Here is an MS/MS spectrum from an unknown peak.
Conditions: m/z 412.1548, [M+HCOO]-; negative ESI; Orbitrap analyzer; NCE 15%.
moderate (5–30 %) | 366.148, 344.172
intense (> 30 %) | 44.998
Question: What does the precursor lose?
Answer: CH2O2 (formic acid from the adduct) to 366.148
Question: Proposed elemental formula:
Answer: C17H25N3O4S
Question: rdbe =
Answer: 7
Question: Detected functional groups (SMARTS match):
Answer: methoxy; sulfonamide; urea; benzene ring; piperidine
Question: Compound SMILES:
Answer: COc1ccc(S(=O)(=O)N2CC(NC(=O)N3CCC(C)CC3)C2)cc1
